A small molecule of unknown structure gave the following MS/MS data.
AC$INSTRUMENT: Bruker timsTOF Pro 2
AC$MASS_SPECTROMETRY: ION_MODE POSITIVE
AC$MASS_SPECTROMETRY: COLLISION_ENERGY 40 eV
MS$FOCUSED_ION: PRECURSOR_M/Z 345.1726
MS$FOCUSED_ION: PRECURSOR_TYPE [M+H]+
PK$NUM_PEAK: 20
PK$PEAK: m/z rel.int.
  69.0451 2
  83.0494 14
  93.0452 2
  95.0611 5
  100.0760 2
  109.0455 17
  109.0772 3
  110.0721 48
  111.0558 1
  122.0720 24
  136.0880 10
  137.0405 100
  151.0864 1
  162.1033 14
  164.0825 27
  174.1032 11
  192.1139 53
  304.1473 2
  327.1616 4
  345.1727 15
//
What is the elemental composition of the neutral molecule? C18H21FN4O2. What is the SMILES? c1ccc(F)c(C)c1C(=O)NC1CCOCC1Nc1ccnc(C)n1.
